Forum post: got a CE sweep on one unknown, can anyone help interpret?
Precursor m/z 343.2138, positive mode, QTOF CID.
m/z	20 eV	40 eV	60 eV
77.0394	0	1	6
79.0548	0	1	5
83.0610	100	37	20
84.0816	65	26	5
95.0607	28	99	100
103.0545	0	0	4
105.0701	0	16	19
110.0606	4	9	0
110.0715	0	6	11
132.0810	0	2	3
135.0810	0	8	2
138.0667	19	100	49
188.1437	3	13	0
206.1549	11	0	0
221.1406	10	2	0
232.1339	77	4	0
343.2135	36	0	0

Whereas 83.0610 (C4H7N2+) is the most intense fragment under gentle conditions, 95.0607 (C5H7N2+) prevails under harsh ones.
Adduct: [M+H]+
Fragments: 232.1339 C14H18NO2+, 221.1406 C11H17N4O+, 206.1549 C13H20NO+, 188.1437 C13H18N+, 138.0667 C6H8N3O+, 110.0715 C5H8N3+, 105.0701 C8H9+, 95.0607 C5H7N2+
Formula: C19H26N4O2
Smiles: Cc1cccc(C)c1OC1CCN(C(=O)NCc2cnn(C)c2)CC1
